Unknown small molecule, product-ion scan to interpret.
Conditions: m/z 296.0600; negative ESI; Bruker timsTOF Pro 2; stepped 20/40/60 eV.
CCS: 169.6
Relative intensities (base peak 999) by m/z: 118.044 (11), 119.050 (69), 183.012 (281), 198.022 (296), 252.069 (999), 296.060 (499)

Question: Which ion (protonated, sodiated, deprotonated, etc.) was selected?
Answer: [M-H]-
Question: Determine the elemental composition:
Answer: C13H15NO5S
Question: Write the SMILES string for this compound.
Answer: O=C(O)C1CCN(S(=O)(=O)c2ccc3c(c2)CCO3)C1
